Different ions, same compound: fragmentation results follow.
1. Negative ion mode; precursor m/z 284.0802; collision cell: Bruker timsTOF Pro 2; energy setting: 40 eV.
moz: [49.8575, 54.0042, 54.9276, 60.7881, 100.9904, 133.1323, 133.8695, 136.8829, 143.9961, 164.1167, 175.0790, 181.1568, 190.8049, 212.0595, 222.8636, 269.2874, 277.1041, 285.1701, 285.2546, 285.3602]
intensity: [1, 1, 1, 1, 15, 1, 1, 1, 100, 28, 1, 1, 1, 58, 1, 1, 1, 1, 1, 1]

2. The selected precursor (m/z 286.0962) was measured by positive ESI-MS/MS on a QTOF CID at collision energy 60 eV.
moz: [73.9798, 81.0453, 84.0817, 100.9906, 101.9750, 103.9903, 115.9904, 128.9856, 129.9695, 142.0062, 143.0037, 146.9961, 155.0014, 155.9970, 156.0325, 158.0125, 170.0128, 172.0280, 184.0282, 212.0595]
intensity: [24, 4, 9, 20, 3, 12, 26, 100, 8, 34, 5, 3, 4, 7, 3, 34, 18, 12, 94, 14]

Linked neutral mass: 285.0875 from 284.0802 as [M-H]-, 285.0889 from 286.0962 as [M+H]+
1. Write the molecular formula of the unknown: C12H16ClN3O3
2. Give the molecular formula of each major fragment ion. from the [M-H]- precursor, 212.0595 C9H11ClN3O-, 143.9961 C4H3ClN3O-, 100.9904 C3H2ClN2-
3. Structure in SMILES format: CCOc1nc(N2CCCC(C(=O)O)C2)ncc1Cl
